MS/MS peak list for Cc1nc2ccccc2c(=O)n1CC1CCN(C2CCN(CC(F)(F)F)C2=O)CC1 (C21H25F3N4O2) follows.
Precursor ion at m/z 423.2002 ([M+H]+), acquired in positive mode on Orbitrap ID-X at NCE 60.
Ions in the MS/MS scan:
  56.0494, 4 [C3H6N+]
  69.0697, 5 [C5H9+]
  81.0697, 3 [C6H9+]
  82.0649, 5 [C5H8N+]
  96.0806, 2 [C6H10N+]
  97.0884, 7 [C6H11N+]
  112.0367, 2 [C3H5F3N+]
  124.1118, 10 [C8H14N+]
  126.0523, 4 [C4H7F3N+]
  167.0789, 8 [C6H10F3N2+]
  195.0738, 17 [C7H10F3N2O+]
  209.0894, 3 [C8H12F3N2O+]
  263.1363, 100 [C12H18F3N2O+]
